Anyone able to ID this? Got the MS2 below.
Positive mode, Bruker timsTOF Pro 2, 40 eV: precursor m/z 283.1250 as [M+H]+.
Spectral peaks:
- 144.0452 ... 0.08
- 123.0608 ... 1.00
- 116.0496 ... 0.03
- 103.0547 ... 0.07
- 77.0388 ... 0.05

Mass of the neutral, [M+H]+ basis: 283.1250 - 1.0073 = 282.1177 Da
26 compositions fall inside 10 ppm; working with C17H15FN2O (+3.1 ppm; RDBE 11).
With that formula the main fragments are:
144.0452 C9H6NO+, loss of C8H10FN
123.0608 C8H8F+, loss of C9H8N2O
116.0496 C8H6N+, loss of C9H10FNO
103.0547 C8H7+, loss of C9H9FN2O
77.0388 C6H5+, loss of C11H11FN2O; phenyl
Identity: N-[(4-fluoro-3-methylphenyl)methyl]-1H-indole-6-carboxamide, C17H15FN2O, structure Cc1cc(CNC(=O)c2ccc3cc[nH]c3c2)ccc1F.
